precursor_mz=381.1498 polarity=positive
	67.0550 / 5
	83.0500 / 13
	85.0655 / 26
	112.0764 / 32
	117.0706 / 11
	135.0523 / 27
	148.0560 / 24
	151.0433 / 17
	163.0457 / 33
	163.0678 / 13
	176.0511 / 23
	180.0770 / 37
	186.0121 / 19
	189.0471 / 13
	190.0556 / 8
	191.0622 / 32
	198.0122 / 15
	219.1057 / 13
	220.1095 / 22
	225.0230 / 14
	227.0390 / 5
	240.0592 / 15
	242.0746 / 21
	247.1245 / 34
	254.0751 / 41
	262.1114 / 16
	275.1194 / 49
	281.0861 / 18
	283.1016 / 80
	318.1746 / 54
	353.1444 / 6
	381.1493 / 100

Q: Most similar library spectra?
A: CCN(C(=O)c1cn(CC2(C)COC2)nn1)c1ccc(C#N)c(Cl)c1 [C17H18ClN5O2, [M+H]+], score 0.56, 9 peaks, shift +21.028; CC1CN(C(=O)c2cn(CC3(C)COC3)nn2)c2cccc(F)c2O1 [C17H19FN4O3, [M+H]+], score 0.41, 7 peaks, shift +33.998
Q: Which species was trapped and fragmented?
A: [M+H]+
Q: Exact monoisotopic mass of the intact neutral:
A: 380.1415
Q: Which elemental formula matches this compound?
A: C18H22ClFN4O2
Q: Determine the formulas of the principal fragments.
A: 180.0770 C8H10N3O2+, 148.0560 C9H7FN+, 85.0655 C5H9O+
Q: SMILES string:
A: CC(C)CN(C(=O)c1cn(CC2CCOC2)nn1)c1ccc(F)c(Cl)c1
Q: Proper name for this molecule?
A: N-(3-chloro-4-fluorophenyl)-N-(2-methylpropyl)-1-[(oxolan-3-yl)methyl]-1H-1,2,3-triazole-4-carboxamide
Q: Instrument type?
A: Bruker timsTOF Pro 2
Q: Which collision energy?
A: 20/40/60 eV combined
Q: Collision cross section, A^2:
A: 186.2
